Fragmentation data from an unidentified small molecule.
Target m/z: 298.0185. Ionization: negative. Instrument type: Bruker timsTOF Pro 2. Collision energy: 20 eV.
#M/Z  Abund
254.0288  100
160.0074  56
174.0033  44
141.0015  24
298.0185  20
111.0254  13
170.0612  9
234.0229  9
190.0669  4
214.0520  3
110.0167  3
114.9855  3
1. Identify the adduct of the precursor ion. [M-H]-
2. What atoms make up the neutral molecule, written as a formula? C12H10FNO5S
3. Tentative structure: O=C(O)c1ccc(F)c(S(=O)(=O)NCc2ccco2)c1
